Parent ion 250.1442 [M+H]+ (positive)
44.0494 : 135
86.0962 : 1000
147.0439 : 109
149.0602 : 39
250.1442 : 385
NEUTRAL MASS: 249.1365
FORMULA: C14H19NO3
RDBE: 6
CLASS: Benzopyrans / 1-benzopyrans
SMILES: CCCN1CCOC2c3cc(O)ccc3OCC21
INSTRUMENT: Orbitrap ID-X
COLLISION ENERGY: NCE 30%
